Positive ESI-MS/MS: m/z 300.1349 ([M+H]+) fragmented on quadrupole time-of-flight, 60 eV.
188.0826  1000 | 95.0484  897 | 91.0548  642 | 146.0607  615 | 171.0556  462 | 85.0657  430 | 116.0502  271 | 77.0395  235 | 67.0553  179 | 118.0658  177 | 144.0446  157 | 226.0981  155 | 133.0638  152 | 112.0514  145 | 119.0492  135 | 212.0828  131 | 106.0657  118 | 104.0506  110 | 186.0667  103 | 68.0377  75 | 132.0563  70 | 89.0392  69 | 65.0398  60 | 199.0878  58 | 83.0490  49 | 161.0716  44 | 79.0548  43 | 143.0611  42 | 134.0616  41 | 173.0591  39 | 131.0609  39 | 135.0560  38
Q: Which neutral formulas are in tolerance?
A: C16H17N3O3 (+2.1 ppm), C14H22NO4P (-3.4 ppm), C12H21F3NO2P (+4.8 ppm); 31 CHNOPSFCl formulas within 10 ppm
Q: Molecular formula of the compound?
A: C16H17N3O3
Q: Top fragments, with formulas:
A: 188.0826 C10H10N3O+; 171.0556 C10H7N2O+; 95.0484 C6H7O+; 85.0657 C5H9O+; 77.0395 C6H5+
Q: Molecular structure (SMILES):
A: O=C(Nc1ncc(Oc2ccccc2)cn1)C1CCCCO1
